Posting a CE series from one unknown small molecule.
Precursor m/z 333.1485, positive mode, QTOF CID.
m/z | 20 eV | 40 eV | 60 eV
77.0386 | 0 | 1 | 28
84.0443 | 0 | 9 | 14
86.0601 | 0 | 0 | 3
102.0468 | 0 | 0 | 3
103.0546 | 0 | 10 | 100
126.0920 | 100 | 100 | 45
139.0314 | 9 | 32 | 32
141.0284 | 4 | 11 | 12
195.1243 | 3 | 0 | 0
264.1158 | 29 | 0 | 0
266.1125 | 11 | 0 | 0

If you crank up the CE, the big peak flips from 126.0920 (C7H12NO+) to 103.0546 (C8H7+).
Adduct	[M+H]+
Fragments	264.1158 C15H19ClNO+, 139.0314 C8H8Cl+, 126.0920 C7H12NO+, 103.0546 C8H7+, 84.0443 C4H6NO+, 77.0386 C6H5+
Formula	C17H21ClN4O
Smiles	CC(c1ccc(Cl)cc1)N(C(=O)CCCn1cncn1)C1CC1
Name	N-[1-(4-chlorophenyl)ethyl]-N-cyclopropyl-4-(1H-1,2,4-triazol-1-yl)butanamide
